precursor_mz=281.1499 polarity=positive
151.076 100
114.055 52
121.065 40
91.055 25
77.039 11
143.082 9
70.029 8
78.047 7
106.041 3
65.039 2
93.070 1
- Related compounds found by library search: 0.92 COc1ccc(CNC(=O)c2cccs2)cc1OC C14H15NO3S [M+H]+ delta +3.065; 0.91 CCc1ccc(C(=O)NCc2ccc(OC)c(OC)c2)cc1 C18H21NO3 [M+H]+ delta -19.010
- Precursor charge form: [M+H]+
- exact_mass_neutral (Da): 280.1423
- What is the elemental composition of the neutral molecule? C14H20N2O4
- Which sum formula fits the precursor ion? C14H21N2O4+
- Fragment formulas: 151.076 C9H11O2+, 143.082 C6H11N2O2+, 121.065 C8H9O+, 114.055 C5H8NO2+, 91.055 C7H7+, 78.047 C6H6+, 77.039 C6H5+, 70.029 C3H4NO+
- Assigned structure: COc1ccc(CNC(=O)N2CCOCC2)c(OC)c1
- Identified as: N-[(2,4-dimethoxyphenyl)methyl]morpholine-4-carboxamide
- Instrument: Bruker timsTOF Pro 2
- CE: stepped 20/40/60 eV
- CCS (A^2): 165.7
